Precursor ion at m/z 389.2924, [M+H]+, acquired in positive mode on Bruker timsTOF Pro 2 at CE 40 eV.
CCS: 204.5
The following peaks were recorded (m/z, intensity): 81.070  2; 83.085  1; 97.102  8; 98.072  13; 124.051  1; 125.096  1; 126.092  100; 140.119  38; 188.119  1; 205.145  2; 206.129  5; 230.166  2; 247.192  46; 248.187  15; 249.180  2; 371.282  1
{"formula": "C22H36N4O2", "smiles": "Cc1cc(NC(=O)C2CCC(NC(=O)CC3CCCCC3)CC2)nn1C(C)C"}
